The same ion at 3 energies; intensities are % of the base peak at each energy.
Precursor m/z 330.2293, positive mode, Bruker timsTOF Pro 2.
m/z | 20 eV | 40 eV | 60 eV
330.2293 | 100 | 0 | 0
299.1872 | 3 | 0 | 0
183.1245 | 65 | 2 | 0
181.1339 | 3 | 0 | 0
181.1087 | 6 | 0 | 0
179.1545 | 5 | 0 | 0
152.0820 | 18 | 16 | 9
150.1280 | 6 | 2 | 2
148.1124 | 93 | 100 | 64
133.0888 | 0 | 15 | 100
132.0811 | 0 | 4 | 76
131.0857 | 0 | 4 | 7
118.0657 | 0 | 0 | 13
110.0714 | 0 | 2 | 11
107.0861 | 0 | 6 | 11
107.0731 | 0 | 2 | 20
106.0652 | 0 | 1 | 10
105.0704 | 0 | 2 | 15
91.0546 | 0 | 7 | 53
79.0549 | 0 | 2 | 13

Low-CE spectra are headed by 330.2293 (C18H28N5O+); high-CE spectra are headed by 133.0888 (C9H11N+).
{"adduct": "[M+H]+", "fragments": "183.1245 C8H15N4O+; 152.0820 C7H10N3O+; 148.1124 C10H14N+; 133.0888 C9H11N+; 132.0811 C9H10N+; 118.0657 C8H8N+; 110.0714 C5H8N3+; 107.0731 C7H9N+", "formula": "C18H27N5O", "smiles": "Cc1nc(C(C)C)ccc1CN(C)CC1OCCC1c1ncn[nH]1"}
